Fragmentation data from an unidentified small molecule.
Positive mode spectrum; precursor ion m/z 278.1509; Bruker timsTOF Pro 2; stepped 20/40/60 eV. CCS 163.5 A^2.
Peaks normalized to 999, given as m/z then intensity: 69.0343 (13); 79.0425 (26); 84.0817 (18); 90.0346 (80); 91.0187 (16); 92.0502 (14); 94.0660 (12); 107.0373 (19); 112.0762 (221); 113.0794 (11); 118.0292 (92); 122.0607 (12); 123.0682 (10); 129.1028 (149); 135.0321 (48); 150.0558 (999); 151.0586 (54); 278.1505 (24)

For [M+H]+ the neutral molecule weighs 278.1509 - 1.0073 = 277.1436.
13 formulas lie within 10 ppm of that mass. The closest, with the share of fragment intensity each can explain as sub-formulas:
C14H19N3O3 +3.5 ppm, 92%
C9H20ClN7O +6.6 ppm, 79%
C8H20N7O2P +7.3 ppm, 31%
Scoring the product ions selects C14H19N3O3 (mass error +3.5 ppm, RDBE 7).
Fragment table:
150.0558 C8H8NO2+, loss of C6H12N2O
135.0321 C7H5NO2+, loss of C7H15N2O
129.1028 C6H13N2O+, loss of C8H7NO2
118.0292 C7H4NO+, loss of C7H16N2O2
112.0762 C6H10NO+, loss of C8H10N2O2
90.0346 C6H4N+, loss of C8H16N2O3
Fragment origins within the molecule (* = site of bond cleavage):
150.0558 *C(=O)Cc1ccc(OC)cn1
135.0321 *Oc1ccc(CC(*)=O)nc1
129.1028 *NCCN1CCCC1=O
118.0292 *C(=O)Cc1ccc(*)cn1
Answer: C14H19N3O3, COc1ccc(CC(=O)NCCN2CCCC2=O)nc1
